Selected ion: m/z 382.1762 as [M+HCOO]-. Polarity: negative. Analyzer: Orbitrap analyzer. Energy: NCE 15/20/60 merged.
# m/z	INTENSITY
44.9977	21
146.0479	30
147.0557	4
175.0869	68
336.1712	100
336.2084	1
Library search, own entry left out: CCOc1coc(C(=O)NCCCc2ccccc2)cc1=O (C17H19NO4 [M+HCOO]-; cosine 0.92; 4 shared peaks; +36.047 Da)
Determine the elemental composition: C20H23N3O2
Which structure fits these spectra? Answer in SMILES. c1ccc(CCCNC(=O)Nc2ccc3c(c2)CC(=O)N3CC)cc1
